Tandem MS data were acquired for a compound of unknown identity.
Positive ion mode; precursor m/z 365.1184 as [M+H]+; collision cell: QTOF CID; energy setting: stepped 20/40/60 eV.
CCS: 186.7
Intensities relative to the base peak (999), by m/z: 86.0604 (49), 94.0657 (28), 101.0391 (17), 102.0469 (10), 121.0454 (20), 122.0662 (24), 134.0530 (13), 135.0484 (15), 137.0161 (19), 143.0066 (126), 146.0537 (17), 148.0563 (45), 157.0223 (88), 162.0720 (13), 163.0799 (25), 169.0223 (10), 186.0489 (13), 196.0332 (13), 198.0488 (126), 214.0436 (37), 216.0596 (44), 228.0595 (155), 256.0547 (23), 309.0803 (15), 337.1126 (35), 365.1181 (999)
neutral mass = 364.1102
precursor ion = C17H19ClFN4O2+
formula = C17H18ClFN4O2
groups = amide, benzene ring, morpholine, aryl fluoride, aryl chloride
smiles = O=C(Cn1cc(C2CC2)nn1)N1CCOC(c2ccc(F)c(Cl)c2)C1
